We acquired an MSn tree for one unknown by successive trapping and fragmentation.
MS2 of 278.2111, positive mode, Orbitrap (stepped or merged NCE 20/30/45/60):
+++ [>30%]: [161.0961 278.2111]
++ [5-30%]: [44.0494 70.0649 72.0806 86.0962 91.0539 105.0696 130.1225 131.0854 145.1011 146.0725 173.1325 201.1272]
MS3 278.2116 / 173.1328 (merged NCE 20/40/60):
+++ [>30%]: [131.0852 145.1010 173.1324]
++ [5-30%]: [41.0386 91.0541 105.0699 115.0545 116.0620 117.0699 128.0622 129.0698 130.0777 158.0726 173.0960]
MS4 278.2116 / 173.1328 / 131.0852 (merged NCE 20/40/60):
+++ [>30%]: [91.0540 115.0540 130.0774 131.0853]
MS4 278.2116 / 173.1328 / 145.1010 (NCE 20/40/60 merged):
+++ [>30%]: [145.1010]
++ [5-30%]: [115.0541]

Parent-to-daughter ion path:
C17H28NO2+, minus C4H11NO2 gives C13H17+, minus C3H6 gives C10H11+
C17H28NO2+, minus C4H11NO2 gives C13H17+, minus C2H4 gives C11H13+
Adduct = [M+H]+
Formula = C17H27NO2
Class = Benzenoids > Indanes
Smiles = Cc1ccc(OCC(O)C(C)NC(C)C)c2c1CCC2
Name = Zenidolol
